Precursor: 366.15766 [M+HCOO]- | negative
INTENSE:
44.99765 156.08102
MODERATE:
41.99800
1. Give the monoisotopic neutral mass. 321.1590
2. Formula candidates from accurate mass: C12H24ClF4N3 (-0.1 ppm), C10H21ClFN9 (+0.7 ppm), C18H19N5O (+1.5 ppm), C10H20F5N5O (+2.0 ppm), C10H23N7O3S (+3.6 ppm); 14 CHNOPSFCl formulas within 5 ppm
3. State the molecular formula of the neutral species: C18H19N5O
4. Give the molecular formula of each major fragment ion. 41.99800 CNO-
5. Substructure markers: 41.99800 = cyanate
6. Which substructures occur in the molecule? amide, benzene ring, pyrimidine
7. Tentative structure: O=C(NCCNc1ncccn1)C(c1ccccc1)n1cccc1
8. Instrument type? Orbitrap ID-X
9. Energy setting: NCE 60%
